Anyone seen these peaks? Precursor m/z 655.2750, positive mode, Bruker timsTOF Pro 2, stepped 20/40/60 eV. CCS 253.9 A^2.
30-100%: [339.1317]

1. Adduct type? [2M+Na]+
2. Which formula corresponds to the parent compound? C17H20N2O4
3. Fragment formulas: 339.1317 C17H20N2NaO4+
